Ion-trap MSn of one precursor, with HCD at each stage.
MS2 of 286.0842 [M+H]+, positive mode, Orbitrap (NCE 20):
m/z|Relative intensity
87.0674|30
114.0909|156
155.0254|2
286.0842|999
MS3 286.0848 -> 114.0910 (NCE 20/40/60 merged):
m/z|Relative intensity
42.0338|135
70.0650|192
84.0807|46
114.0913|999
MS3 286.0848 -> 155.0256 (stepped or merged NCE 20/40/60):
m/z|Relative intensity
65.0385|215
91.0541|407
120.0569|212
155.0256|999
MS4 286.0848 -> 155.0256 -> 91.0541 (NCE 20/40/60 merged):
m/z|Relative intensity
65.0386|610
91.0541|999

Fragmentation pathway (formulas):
C13H17ClNO4+ -(C7H5ClO3)-> C6H12NO+
C13H17ClNO4+ -(C5H9NO3)-> C8H8ClO+
FORMULA: C13H16ClNO4
SMILES: Clc1cc(C(=O)O)ccc1OCCN1CCOCC1
